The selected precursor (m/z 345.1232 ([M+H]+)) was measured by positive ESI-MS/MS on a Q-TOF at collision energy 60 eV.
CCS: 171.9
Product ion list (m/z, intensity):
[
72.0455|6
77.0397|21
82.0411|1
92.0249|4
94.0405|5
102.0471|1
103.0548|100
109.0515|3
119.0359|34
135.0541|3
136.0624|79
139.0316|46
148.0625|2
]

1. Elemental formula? C16H17ClN6O
2. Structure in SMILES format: CC(NC(=O)CCn1cnc2c(N)ncnc21)c1cccc(Cl)c1
